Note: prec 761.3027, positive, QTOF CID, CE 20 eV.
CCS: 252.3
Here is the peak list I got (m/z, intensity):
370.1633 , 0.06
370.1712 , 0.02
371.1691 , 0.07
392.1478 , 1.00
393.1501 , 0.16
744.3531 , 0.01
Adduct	[2M+Na]+
Formula	C21H23NO5
Precursor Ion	C42H46N2NaO10+
